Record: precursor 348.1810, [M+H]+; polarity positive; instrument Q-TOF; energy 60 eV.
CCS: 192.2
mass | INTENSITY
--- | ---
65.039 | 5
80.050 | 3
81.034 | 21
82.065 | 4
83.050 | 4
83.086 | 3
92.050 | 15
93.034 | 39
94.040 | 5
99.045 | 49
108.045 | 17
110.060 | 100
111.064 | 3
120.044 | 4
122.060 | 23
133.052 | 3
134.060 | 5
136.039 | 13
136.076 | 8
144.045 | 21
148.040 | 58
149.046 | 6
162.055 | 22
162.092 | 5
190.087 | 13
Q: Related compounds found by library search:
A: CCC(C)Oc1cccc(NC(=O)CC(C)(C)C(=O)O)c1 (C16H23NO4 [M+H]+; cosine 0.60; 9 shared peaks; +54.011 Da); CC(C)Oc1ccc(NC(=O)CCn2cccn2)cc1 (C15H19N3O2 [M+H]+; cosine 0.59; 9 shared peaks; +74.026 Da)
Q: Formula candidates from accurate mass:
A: C10H27FN5O5P (+1.0 ppm), C19H25NO5 (+1.3 ppm), C15H26F5NS (+9.0 ppm), C15H21N7O3 (+9.0 ppm); 41 CHNOPSFCl formulas within 10 ppm
Q: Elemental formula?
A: C19H25NO5
Q: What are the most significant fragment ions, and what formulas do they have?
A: 148.040 C8H6NO2+, 110.060 C6H8NO+, 99.045 C5H7O2+
Q: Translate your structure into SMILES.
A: O=C(O)C1(C(=O)Nc2cccc(OC3CCCCC3)c2)CCOCC1
